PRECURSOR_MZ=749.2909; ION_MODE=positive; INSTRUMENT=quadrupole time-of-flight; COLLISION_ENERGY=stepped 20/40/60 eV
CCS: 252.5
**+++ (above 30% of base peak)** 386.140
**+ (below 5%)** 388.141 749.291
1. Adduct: [2M+Na]+
2. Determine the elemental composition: C19H25NO4S
3. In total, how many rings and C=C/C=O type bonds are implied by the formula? 8
